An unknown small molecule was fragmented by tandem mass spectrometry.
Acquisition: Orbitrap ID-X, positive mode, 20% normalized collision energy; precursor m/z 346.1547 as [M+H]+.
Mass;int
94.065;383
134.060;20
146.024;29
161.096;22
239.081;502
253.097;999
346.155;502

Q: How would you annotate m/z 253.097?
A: C15H13N2O2+
Q: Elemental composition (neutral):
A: C21H19N3O2
Q: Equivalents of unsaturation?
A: 14
Q: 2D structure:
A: CN(C(=O)c1cccc(NC(=O)Nc2ccccc2)c1)c1ccccc1
